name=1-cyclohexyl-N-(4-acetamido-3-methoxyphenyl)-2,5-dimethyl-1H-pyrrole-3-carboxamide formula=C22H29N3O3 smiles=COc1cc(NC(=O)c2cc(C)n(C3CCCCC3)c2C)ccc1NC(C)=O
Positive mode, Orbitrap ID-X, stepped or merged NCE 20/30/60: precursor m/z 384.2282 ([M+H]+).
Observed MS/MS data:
{"mz_array": [55.0540,81.0570,83.0852,94.0649,96.0805,122.0597,178.1591,204.1384,206.0727,207.0564,342.2174,384.2286],
 "intensity_array": [0.095,0.031,0.088,0.028,0.362,1.000,0.791,0.677,0.039,0.060,0.027,0.125],
 "label": ["C4H7+","","C6H11+","C6H8N+","C6H10N+","C7H8NO+","C12H20N+","C13H18NO+","","","C20H28N3O2+","C22H30N3O3+"]}
